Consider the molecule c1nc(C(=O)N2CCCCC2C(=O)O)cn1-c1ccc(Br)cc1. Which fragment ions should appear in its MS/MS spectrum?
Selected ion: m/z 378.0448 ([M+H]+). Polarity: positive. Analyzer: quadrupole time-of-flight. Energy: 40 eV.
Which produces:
248.9665:100[C10H6BrN2O+] 84.0816:8[C5H10N+] 266.9771:8 170.0480:3[C10H6N2O+] 193.9609:2 142.0534:2[C9H6N2+]
Collision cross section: 185.3
